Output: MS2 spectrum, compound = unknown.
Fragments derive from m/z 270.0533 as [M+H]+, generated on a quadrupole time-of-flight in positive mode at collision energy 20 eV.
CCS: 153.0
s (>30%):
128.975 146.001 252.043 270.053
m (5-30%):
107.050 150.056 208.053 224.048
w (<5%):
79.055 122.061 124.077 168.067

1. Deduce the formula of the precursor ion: C12H13ClNO4+
2. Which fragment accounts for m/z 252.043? C12H11ClNO3+
3. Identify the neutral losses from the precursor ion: H2O (water) to 252.043
4. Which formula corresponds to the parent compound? C12H12ClNO4
5. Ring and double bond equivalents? 7
6. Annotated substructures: carboxylic acid; amide; pyrrolidine; furan; aryl chloride
7. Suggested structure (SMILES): O=C(O)C1CC2CCC1N2C(=O)c1ccc(Cl)o1
